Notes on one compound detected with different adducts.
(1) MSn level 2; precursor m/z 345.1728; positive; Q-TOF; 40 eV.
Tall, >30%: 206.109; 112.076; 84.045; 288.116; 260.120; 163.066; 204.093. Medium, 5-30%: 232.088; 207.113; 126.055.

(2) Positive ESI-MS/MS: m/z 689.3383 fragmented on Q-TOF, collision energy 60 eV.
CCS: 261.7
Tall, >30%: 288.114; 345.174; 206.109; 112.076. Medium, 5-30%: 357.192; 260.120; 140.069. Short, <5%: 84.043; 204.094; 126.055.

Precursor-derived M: 344.1655 from 345.1728 as [M+H]+; 344.1655 from 689.3383 as [2M+H]+.
Which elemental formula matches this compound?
C18H21FN4O2
Can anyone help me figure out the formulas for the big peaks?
from the [2M+H]+ precursor, 288.114 C15H15FN3O2+; 260.120 C14H15FN3O+; 206.109 C11H13FN3+; 112.076 C6H10NO+; 84.043 C4H6NO+
What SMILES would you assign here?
CCN1CC(C(=O)N2CCN(c3ccc(C#N)cc3F)CC2)CC1=O
